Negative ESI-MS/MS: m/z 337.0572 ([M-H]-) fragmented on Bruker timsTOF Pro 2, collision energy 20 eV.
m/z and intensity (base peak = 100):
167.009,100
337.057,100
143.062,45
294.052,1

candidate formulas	C18H17Cl2FO (+1.3 ppm), C17H11FN4OS (+2.1 ppm), C11H18F4O3S2 (+3.3 ppm), C11H19ClF3O4P (-5.0 ppm), C11H22Cl2FO4P (+8.3 ppm); 109 CHNOPSFCl formulas within 10 ppm
formula	C17H11FN4OS
smiles	O=C(Nc1nc2ccc(F)cc2s1)c1c[nH]nc1-c1ccccc1
